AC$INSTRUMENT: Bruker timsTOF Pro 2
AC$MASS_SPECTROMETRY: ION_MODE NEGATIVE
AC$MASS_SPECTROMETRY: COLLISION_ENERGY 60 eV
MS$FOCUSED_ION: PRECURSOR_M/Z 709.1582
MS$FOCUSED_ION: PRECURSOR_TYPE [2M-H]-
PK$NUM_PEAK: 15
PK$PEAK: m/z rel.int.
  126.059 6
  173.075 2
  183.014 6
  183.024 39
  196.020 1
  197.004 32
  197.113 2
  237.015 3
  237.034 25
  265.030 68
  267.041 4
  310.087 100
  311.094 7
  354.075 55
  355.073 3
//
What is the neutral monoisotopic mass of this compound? 355.0838. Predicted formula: C14H17N3O6S. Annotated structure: N(C)(CC(=O)O)C(=O)C1CC(=O)N(c2cccc(S(N)(=O)=O)c2)C1.
